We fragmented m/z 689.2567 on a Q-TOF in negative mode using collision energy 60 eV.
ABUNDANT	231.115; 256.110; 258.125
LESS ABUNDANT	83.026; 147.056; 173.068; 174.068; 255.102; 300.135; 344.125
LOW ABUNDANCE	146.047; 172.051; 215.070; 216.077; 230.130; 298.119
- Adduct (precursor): [2M-H]-
- Chemical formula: C17H19N3O5
- SMILES: Cc1nc(-c2cccc(C(=O)N(CC(=O)O)C3CCOCC3)c2)no1
- Identify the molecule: 2-{1-[3-(5-methyl-1,2,4-oxadiazol-3-yl)phenyl]-N-(oxan-4-yl)formamido}acetic acid
